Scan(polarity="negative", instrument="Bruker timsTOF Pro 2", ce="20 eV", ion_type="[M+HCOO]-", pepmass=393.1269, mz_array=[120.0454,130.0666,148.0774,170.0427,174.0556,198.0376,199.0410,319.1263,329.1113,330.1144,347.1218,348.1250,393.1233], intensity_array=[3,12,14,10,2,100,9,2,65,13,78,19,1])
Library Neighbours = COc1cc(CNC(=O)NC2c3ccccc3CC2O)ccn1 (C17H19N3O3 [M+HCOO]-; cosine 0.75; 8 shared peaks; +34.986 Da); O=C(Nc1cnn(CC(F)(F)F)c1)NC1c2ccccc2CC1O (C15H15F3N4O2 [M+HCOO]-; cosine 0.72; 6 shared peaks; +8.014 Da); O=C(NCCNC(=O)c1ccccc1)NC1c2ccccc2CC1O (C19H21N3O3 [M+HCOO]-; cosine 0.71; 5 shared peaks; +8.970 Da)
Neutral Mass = 348.1285
Candidate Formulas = C18H18F2N2O3 (+0.4 ppm), C15H25ClF4S (-4.2 ppm), C11H15F3N8O2 (+4.9 ppm), C16H26ClO4P (+8.5 ppm); 84 CHNOPSFCl formulas within 10 ppm
Formula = C18H18F2N2O3
Fragments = 347.1218 C18H17F2N2O3-; 329.1113 C18H15F2N2O2-; 198.0376 C9H6F2NO2-; 170.0427 C8H6F2NO-; 130.0666 C9H8N-
Neutral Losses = CH2O2 (formic acid from the adduct) to 347.1218
Smiles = O=C(NCc1cccc(OC(F)F)c1)NC1c2ccccc2CC1O
Name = 1-{[3-(difluoromethoxy)phenyl]methyl}-3-[(1S,2R)-2-hydroxy-2,3-dihydro-1H-inden-1-yl]urea
